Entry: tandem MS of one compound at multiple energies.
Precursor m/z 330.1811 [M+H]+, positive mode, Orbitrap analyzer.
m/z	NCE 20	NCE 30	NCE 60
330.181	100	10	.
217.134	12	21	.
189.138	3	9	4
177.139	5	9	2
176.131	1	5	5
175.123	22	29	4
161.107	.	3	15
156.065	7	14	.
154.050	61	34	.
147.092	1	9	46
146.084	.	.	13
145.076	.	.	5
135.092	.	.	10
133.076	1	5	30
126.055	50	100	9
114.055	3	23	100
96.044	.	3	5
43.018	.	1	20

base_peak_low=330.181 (C18H24N3O3+); base_peak_high=114.055 (C5H8NO2+)
FRAGMENTS	217.134 C13H17N2O+, 175.123 C11H15N2+, 161.107 C10H13N2+, 156.065 C7H10NO3+, 154.050 C7H8NO3+, 147.092 C9H11N2+, 146.084 C9H10N2+, 133.076 C8H9N2+
FORMULA	C18H23N3O3
SMILES	Cc1cc(COCC(=O)N2c3ccccc3N(C)CCC2C)no1
